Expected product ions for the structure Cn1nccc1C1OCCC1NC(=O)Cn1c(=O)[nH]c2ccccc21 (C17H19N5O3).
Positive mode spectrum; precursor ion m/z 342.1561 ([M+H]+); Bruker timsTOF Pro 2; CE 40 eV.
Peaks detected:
strong (>30%): 147.056 [C8H7N2O+]
medium (5-30%): 119.061 [C7H7N2+] 138.103 [C7H12N3+] 150.103 [C8H12N3+] 168.113 [C8H14N3O+]
weak (<5%): 95.061 [C5H7N2+] 123.056 [C6H7N2O+] 123.092 [C7H11N2+] 133.076 [C8H9N2+] 151.087 [C8H11N2O+] 191.106
